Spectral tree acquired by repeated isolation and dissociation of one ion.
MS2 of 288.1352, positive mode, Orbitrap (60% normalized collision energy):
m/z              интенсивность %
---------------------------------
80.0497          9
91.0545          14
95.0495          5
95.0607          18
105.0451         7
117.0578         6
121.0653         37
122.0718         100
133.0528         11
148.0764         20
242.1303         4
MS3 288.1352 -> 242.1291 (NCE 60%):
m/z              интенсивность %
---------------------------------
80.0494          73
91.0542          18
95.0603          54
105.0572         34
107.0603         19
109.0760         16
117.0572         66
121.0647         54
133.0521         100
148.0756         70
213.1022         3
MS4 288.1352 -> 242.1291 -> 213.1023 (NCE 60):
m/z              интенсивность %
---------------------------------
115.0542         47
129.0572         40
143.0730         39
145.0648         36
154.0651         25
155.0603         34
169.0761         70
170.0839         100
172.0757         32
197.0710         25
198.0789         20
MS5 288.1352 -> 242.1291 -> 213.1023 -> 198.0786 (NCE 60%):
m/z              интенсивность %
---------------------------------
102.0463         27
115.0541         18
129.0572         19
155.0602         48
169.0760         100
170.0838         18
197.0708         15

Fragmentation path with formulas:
C15H18N3O3+ -(CH2O2)-> C14H16N3O+ -(CH3N)-> C13H13N2O+ -(CH3)-> C12H10N2O+
{"adduct": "[M+H]+", "formula": "C15H17N3O3", "smiles": "C(O)(C(=O)N1CCc2cn[nH]c2C1)c1cccc(OC)c1"}
